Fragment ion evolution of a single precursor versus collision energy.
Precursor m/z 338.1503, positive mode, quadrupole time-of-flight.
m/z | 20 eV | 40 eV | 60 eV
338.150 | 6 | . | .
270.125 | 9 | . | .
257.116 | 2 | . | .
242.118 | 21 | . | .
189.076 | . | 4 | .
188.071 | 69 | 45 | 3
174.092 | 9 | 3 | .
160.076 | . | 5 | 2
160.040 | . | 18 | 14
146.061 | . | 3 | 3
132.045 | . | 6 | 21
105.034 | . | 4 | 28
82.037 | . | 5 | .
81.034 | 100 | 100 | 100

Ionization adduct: [M+H]+
Which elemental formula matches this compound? C19H19N3O3
What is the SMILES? c1c(C(=O)N(CCC#N)Cc2ccco2)[nH]c2cc(OCC)ccc12
